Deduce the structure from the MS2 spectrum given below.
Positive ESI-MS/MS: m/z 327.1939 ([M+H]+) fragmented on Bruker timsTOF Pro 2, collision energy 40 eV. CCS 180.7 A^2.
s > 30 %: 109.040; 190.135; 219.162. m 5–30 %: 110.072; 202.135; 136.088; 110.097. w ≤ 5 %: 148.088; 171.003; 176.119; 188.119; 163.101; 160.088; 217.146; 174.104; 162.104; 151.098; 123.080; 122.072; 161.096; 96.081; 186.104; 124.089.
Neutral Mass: 326.1855
Precursor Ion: C17H23N6O+
Fragments: 219.162 C12H19N4+, 202.135 C12H16N3+, 190.135 C11H16N3+, 148.088 C8H10N3+, 136.088 C7H10N3+, 110.097 C7H12N+, 110.072 C5H8N3+, 109.040 C5H5N2O+
Formula: C17H22N6O
Rdbe: 10
Groups: amide; pyrrolidine; pyrazole
Smiles: C1CC1C1CN(C(=O)c2cc(C)n[nH]2)CC1c1nc(C2CC2)n[nH]1
